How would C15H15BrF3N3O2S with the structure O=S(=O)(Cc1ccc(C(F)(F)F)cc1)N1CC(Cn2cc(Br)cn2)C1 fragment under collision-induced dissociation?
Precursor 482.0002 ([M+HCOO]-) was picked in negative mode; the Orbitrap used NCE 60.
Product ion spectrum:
> 30 %: [159.0429 [C8H6F3-]]
5–30 %: [44.9979 63.9622 [O2S-] 144.9409 [C3H2BrN2-]]
≤ 5 %: [64.9701 [HO2S-] 77.9654 [NO2S-] 78.9188 [Br-] 166.0477 186.0541]
